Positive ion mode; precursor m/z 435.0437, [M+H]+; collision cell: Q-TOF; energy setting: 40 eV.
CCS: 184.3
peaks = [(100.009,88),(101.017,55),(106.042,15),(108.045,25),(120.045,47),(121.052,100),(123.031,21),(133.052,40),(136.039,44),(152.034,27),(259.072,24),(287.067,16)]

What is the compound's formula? C17H14N4O6S2
Enter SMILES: c1cc(OCC(=O)Nc2ccc(S(=O)(=O)Nc3nccs3)cc2)ccc1[N+](=O)[O-]
